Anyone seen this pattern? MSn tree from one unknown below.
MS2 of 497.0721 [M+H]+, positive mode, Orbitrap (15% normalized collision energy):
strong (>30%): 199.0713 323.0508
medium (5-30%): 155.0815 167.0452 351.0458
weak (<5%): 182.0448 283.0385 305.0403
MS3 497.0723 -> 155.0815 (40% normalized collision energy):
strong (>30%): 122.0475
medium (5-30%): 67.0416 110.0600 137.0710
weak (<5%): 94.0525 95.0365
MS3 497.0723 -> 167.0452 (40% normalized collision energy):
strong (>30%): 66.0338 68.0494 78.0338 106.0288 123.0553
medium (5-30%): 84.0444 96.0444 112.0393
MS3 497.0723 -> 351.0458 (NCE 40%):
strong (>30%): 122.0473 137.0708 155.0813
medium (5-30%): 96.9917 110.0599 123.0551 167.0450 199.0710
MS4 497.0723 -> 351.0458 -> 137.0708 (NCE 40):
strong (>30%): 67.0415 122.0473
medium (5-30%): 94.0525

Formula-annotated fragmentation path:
C15H19F2N6O7S2+ -(C8H12F2N4O4S2)-> C7H7N2O3+
C15H19F2N6O7S2+ -(C3H6N4OS)-> C12H13F2N2O6S+
formula: C15H18F2N6O7S2
name: Flomoxef
smiles: COC1(NC(=O)CSC(F)F)C(=O)N2C(C(=O)O)=C(CSc3nnnn3CCO)COC21
